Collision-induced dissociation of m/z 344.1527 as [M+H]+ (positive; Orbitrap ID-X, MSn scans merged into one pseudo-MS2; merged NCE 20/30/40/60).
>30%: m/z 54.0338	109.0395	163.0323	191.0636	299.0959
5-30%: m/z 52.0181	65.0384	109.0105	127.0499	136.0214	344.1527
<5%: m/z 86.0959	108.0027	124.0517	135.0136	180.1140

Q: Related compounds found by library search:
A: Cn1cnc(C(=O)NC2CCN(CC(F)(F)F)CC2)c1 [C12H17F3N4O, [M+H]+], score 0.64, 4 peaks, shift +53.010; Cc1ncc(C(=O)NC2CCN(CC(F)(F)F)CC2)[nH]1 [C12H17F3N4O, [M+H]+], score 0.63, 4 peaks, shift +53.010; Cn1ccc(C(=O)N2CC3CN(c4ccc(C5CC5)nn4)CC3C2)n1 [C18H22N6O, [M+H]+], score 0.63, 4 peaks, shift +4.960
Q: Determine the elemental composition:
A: C17H21N5OS
Q: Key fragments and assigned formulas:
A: 299.0959 C15H15N4OS+; 191.0636 C10H11N2S+; 163.0323 C8H7N2S+; 109.0395 C5H5N2O+; 54.0338 C3H4N+
Q: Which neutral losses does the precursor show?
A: C2H7N (dimethylamine or ethylamine) to 299.0959
Q: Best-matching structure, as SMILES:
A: CN(C)CCCN(C(=O)c1ccn(C)n1)c1nc2ccccc2s1
